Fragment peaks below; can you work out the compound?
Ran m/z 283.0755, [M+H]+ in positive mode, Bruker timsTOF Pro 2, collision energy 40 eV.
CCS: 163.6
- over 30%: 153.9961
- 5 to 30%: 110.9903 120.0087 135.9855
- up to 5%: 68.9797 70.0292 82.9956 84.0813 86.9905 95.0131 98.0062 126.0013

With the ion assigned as [M+H]+, the free molecule has mass 283.0755 - 1.0073 = 282.0682.
Formula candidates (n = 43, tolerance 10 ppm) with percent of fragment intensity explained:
C9H15FN2O5S -1.2 ppm, 22%
C12H14N2O4S +2.8 ppm, 100%
C10H16F2N2OS2 +3.6 ppm, 20%
C7H15ClN6O2S +5.9 ppm, 22%
C10H11FN6OS -6.0 ppm, 27%
Fragments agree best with C12H14N2O4S, which has 7 rings plus double bonds and a +2.8 ppm error.
Can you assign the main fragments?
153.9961 C6H4NO2S+, loss of C6H11NO2
135.9855 C6H2NOS+, loss of C6H13NO3
126.0013 C5H4NOS+, loss of C7H11NO3
110.9903 C5H3OS+, loss of C7H12N2O3
95.0131 C5H3O2+, loss of C7H12N2O2S
Record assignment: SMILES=c1c(C(N)=O)csc1C(=O)N1CCCC(C(=O)O)C1; formula=C12H14N2O4S
